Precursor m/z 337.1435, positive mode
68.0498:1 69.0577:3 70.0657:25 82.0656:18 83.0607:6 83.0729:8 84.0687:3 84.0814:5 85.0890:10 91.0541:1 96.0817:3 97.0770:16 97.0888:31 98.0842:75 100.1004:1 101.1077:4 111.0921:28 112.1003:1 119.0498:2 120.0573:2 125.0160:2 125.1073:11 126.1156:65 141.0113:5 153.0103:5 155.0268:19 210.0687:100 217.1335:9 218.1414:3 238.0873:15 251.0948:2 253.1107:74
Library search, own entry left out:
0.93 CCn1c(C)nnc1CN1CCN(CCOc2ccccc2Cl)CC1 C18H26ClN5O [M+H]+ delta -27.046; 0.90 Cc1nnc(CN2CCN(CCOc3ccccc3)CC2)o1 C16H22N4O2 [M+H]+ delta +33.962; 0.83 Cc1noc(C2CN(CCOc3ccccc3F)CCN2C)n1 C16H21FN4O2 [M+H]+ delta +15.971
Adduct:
[M+H]+
Formula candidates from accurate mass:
C11H24ClF3N4S (0.0 ppm), C16H21ClN4O2 (+2.7 ppm), C9H17F5N6O2 (+8.7 ppm), C13H22ClF5N2 (-8.8 ppm), C17H24N2OS2 (+9.6 ppm); 63 CHNOPSFCl formulas within 10 ppm
Which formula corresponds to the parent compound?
C16H21ClN4O2
Compound:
1-[2-(2-chlorophenoxy)ethyl]-4-[(5-methyl-1,3,4-oxadiazol-2-yl)methyl]piperazine
Inferred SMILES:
Cc1nnc(CN2CCN(CCOc3ccccc3Cl)CC2)o1
Instrument:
Bruker timsTOF Pro 2
Which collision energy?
40 eV
CCS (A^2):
175.0
